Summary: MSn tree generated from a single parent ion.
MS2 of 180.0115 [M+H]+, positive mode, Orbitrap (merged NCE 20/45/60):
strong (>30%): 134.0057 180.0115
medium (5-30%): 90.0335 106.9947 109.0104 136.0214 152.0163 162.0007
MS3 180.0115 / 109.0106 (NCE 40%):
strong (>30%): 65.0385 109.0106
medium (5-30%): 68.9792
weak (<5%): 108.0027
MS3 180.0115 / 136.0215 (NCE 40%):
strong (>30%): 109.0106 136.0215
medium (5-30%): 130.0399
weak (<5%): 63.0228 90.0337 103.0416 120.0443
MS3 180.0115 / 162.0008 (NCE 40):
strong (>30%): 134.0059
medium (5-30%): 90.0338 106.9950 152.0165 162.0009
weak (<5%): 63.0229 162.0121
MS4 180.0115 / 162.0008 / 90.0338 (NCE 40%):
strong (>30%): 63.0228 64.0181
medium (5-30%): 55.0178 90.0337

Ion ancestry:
C8H6NO2S+, minus CO2 gives C7H6NS+
C8H6NO2S+, minus H2O gives C8H4NOS+
Which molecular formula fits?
C8H5NO2S
Connectivity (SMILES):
O=C(O)c1cccc2cnsc12
